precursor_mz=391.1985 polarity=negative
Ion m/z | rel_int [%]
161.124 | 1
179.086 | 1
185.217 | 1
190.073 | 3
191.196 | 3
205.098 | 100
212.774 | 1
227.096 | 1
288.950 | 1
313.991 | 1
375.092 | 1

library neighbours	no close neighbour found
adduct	[M+HCOO]-
candidate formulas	C18H26N4O3 (-0.6 ppm), C13H27ClN8O (+1.9 ppm), C11H23FN10O2 (+3.9 ppm), C16H25F3N4O (+6.5 ppm); 27 CHNOPSFCl formulas within 10 ppm
formula	C18H26N4O3
fragments	205.098 C11H13N2O2-
rdbe	8
smiles	COC(=O)c1ccc(CNC(=O)NC2CCC(CN)C2)nc1C1CC1
instrument	Bruker timsTOF Pro 2
collision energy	40 eV
ccs	208.5
